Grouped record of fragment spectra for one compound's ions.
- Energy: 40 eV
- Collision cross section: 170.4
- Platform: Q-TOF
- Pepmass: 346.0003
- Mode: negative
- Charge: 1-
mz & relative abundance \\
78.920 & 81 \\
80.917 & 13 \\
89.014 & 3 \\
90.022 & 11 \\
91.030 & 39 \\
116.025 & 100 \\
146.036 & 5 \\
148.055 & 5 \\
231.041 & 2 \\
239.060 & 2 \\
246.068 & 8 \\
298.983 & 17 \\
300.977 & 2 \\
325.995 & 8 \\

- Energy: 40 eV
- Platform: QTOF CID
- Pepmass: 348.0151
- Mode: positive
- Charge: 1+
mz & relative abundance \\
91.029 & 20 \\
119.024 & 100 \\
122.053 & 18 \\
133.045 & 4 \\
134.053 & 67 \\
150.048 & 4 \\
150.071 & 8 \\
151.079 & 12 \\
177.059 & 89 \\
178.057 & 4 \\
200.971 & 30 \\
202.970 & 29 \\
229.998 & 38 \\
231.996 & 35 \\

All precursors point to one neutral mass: 347.0076 from 346.0003 as [M-H]-; 347.0078 from 348.0151 as [M+H]+.
Formula	C15H11BrFN3O
Fragments	from the [M+H]+ precursor, 229.998 C9H10BrFN+, 200.971 C8H7BrF+, 177.059 C10H8FNO+, 134.053 C9H7F+, 119.024 C6H3N2O+
Smiles	N#Cc1ccc(C(=O)N2CCc3c(Br)ccc(F)c3C2)[nH]1
